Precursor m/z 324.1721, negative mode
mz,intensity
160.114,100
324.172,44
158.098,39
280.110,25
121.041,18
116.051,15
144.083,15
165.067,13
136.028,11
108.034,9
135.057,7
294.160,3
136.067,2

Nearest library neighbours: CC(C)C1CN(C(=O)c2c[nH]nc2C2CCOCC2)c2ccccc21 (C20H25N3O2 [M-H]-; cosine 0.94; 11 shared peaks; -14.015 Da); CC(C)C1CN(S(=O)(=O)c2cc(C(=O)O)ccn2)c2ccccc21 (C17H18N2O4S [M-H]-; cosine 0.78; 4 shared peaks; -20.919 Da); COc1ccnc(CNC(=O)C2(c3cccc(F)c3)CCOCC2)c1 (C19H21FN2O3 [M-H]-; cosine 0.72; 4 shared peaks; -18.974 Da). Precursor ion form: [M-H]-. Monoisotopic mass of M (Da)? 325.1790. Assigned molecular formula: C19H23N3O2. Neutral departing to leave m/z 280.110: C3H8. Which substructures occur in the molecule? amide; benzene ring; pyrazole. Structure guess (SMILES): CC(C)C1CN(C(=O)c2c[nH]nc2C2CCOC2)c2ccccc21. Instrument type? Bruker timsTOF Pro 2. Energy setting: 40 eV. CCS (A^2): 183.9.
